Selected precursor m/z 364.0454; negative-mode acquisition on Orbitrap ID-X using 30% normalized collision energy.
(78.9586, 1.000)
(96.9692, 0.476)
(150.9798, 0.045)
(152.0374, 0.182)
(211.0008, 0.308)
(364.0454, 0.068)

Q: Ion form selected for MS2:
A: [M-H]-
Q: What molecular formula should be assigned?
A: C10H13FN5O7P
Q: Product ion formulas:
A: 152.0374 C5H3FN5-, 96.9692 H2O4P-, 78.9586 O3P-
Q: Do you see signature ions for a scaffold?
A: 96.9692 = dihydrogen phosphate, 78.9586 = metaphosphate
Q: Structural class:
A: Purine ribonucleotides
Q: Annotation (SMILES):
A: Nc1nc(F)nc2c1ncn2C1OC(COP(=O)(O)O)C(O)C1O
Q: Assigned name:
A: fludarabine phosphate
